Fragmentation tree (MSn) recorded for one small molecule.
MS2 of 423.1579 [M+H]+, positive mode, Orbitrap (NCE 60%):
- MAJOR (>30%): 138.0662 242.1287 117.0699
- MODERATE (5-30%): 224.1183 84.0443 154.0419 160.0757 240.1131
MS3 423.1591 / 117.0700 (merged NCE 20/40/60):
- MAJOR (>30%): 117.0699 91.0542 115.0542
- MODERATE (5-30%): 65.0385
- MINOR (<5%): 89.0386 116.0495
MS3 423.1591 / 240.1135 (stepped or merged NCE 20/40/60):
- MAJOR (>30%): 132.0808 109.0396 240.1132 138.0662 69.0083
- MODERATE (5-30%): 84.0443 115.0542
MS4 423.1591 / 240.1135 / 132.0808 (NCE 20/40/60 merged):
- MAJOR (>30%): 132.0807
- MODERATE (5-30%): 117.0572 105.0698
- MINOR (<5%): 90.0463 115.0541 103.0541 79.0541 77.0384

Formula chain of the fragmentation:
C23H24ClN4O2+, minus C14H15ClN4O2 gives C9H9+
C23H24ClN4O2+, minus C9H10ClNO gives C14H14N3O+, minus C5H4N2O gives C9H10N+
1. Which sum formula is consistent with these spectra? C23H23ClN4O2
2. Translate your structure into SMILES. Cc1ccc(NC(=O)COc2cc(C)nc(N3CCc4ccccc4C3)n2)c(Cl)c1
